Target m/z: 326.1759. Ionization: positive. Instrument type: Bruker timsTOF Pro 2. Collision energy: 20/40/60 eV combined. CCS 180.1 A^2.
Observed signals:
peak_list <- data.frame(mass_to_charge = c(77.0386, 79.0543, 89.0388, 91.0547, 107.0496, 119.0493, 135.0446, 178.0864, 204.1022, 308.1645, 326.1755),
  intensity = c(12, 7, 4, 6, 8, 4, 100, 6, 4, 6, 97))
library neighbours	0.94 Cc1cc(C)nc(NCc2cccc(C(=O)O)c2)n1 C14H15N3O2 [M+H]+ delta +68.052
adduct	[M+H]+
neutral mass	325.1678
formula	C20H23NO3
neutral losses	H2O (water) to 308.1645
diagnostic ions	91.0547 = benzyl/tropylium, 77.0386 = phenyl
smiles	O=C(O)c1cccc(CN2CCC(c3ccccc3)C(CO)C2)c1
